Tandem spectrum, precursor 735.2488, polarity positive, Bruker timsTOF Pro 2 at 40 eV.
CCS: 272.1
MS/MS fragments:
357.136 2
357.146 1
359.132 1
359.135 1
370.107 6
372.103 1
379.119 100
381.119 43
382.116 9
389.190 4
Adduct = [2M+Na]+
Formula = C20H21ClN2O2
